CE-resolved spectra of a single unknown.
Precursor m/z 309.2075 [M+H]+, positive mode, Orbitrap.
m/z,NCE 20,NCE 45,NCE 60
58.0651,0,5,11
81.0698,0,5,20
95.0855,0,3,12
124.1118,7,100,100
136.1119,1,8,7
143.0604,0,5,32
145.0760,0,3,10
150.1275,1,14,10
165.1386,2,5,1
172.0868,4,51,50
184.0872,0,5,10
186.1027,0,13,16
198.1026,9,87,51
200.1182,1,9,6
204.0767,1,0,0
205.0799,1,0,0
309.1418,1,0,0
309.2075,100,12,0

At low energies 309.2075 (C19H25N4+) dominates the spectrum; 124.1118 (C8H14N+) does so at high energies.
formula: C19H24N4
smiles: C1C2CCCC2CN1C1CN(c2nnc(C)c3ccccc23)C1
name: 1-methyl-4-(3-{octahydrocyclopenta[c]pyrrol-2-yl}azetidin-1-yl)phthalazine
